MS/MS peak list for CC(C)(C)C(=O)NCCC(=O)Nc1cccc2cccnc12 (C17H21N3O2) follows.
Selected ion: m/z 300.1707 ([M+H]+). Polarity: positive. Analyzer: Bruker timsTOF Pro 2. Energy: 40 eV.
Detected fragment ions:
strong (>30%): 145.077 [C9H9N2+] 181.077 [C12H9N2+]
medium (5-30%): 72.045 [C3H6NO+] 85.065 [C5H9O+] 102.092 [C5H12NO+] 114.092 [C6H12NO+] 156.103 [C8H14NO2+]
weak (<5%): 157.077 [C10H9N2+] 169.077 [C11H9N2+] 199.086 [C12H11N2O+]
